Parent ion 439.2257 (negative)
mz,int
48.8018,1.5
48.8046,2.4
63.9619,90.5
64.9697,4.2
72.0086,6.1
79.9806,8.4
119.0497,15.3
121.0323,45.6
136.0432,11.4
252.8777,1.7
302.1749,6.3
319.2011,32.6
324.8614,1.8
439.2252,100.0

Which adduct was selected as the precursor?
[M-H]-
Elemental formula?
C22H36N2O5S
For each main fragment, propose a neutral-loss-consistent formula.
319.2011 C18H27N2O3-, 302.1749 C18H24NO3-, 136.0432 C4H10NO2S-, 121.0323 C4H9O2S-, 119.0497 C8H7O-, 79.9806 H2NO2S-, 72.0086 C2H2NO2-, 63.9619 O2S-
Compound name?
tirofiban
Give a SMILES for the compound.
CCCCS(=O)(=O)NC(Cc1ccc(OCCCCC2CCNCC2)cc1)C(=O)O
Which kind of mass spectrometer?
Orbitrap ID-X
Which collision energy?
NCE 20/45/60 merged
